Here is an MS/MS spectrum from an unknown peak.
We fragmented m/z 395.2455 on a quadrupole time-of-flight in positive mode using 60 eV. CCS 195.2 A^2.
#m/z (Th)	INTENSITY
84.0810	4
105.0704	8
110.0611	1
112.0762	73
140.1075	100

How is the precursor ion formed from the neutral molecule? [M+H]+
Which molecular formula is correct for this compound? C23H30N4O2
Unsaturation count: 11
Which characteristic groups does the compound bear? amide; tertiary amine; benzene ring; morpholine; imidazole
Structure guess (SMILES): O=C(N1CCc2c(ncn2CCc2ccccc2)C1)C1(N2CCOCC2)CCC1
